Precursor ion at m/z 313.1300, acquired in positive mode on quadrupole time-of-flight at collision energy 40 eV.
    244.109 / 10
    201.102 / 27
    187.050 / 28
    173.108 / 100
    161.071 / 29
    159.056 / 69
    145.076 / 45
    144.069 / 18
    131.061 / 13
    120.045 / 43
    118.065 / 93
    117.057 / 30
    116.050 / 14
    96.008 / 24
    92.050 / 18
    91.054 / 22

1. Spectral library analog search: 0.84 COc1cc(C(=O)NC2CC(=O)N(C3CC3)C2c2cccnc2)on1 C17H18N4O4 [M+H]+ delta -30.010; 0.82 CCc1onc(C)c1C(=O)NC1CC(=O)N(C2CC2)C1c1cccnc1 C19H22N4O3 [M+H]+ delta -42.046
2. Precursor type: [M+H]+
3. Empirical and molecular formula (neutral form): C16H16N4O3
4. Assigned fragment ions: 173.108 C11H13N2+, 159.056 C9H7N2O+, 145.076 C9H9N2+, 120.045 C7H6NO+, 118.065 C8H8N+
5. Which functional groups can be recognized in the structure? amide, lactam, pyridine
6. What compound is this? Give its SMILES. O=C(NC1CC(=O)N(C2CC2)C1c1cccnc1)c1ccon1
